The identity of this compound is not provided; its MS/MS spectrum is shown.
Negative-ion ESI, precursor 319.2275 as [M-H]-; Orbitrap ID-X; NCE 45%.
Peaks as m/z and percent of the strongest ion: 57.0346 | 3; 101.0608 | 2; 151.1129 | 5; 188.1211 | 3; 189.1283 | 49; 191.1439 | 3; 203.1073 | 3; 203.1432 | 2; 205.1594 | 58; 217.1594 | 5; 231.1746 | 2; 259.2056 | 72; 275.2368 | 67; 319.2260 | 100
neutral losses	CO2 (carbon dioxide) to 275.2368, C2H4O2 (acetic acid) to 259.2056
formula	C20H32O3
class	Lipids and lipid-like molecules > Prenol lipids > Diterpenoids
name	6-Oxocativic acid
smiles	CC1=CC(=O)C2C(C)(C)CCCC2(C)C1CCC(C)CC(=O)O
